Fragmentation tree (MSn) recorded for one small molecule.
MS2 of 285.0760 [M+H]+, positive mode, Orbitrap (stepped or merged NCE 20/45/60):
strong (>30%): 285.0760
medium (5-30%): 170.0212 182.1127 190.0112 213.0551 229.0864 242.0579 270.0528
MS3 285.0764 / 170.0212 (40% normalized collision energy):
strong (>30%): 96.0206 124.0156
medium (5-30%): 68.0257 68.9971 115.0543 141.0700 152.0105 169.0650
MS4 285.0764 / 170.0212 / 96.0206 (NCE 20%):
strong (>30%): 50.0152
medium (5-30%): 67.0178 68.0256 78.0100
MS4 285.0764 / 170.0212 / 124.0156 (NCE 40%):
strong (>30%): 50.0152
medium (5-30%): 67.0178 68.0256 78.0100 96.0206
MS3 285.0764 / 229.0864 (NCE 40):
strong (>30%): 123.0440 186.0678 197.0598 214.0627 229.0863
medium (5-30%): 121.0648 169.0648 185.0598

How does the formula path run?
C16H13O5+, minus C2O2 gives C14H13O3+
- Empirical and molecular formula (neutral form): C16H12O5
- Compound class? Isoflavonoids / O-methylated isoflavonoids
- Molecular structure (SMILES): COc1ccc(-c2coc3cc(O)cc(O)c3c2=O)cc1
- Title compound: biochanin A
- Dominant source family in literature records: Fabaceae
